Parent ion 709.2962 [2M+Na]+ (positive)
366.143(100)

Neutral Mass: 343.1532
Formula: C18H21N3O4
Fragments: 366.143 C18H21N3NaO4+
Instrument: Bruker timsTOF Pro 2
Collision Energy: 40 eV
Ccs: 250.9
